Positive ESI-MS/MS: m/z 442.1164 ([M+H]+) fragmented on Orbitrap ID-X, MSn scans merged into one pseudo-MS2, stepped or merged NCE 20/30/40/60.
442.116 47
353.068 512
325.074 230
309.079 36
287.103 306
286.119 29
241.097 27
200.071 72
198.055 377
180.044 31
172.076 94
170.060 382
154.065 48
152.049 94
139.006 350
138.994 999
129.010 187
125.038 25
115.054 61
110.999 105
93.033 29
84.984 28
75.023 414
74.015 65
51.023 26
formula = C22H20ClN3O5
fragments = 353.068 C19H14ClN2O3+, 198.055 C12H8NO2+, 170.060 C11H8NO+, 138.994 C7H4ClO+, 75.023 C6H3+
smiles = CC(NC(=O)C(Cc1cc(=O)[nH]c2ccccc12)NC(=O)c1ccc(Cl)cc1)C(=O)O
